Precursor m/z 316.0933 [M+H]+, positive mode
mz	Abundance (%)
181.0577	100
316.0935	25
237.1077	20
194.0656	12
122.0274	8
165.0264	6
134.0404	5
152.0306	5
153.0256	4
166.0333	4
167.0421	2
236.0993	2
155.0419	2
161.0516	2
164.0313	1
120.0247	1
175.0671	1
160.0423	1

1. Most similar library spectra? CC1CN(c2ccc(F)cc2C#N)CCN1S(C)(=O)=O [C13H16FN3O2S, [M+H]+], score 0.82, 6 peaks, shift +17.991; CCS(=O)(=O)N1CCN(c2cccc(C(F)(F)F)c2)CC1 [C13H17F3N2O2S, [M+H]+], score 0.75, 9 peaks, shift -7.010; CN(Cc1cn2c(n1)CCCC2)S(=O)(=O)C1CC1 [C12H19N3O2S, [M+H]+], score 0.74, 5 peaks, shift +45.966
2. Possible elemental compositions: C12H14FN3O6 (-2.0 ppm), C7H14F5N3O5 (+2.1 ppm), C13H15F2N3O2S (+2.3 ppm), C14H18ClNO5 (-4.2 ppm), C10H14ClN7O3 (+4.3 ppm); 51 CHNOPSFCl formulas within 10 ppm
3. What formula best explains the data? C13H15F2N3O2S
4. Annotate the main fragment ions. 237.1077 C12H13F2N3+, 181.0577 C9H7F2N2+, 165.0264 C8H3F2N2+, 153.0256 C7H3F2N2+, 152.0306 C8H4F2N+, 134.0404 C8H5FN+, 122.0274 C3H8NO2S+
5. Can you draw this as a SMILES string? CC1CN(c2c(F)cc(C#N)cc2F)CCN1S(C)(=O)=O
6. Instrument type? Bruker timsTOF Pro 2
7. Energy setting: 20/40/60 eV combined
8. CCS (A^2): 164.3
